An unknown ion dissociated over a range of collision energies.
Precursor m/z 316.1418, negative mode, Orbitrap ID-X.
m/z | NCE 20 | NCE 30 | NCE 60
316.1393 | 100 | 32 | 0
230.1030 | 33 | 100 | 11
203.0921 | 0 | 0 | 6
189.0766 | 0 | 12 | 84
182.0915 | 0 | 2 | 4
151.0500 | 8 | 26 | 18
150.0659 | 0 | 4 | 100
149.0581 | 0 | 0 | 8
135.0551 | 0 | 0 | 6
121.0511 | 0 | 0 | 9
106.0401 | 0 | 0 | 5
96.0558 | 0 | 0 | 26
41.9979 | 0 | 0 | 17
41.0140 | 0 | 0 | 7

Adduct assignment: [M-H]-. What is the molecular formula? C15H19N5O3. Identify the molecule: 2-ethoxy-N-(3-methyl-1-(4-oxo-4,5,6,7-tetrahydro-3H-cyclopenta(d)pyrimidin-2-yl)-1H-pyrazol-5-yl)acetamide. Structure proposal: CCOCC(=O)Nc1cc(C)nn1-c1nc(=O)c2c([nH]1)CCC2.
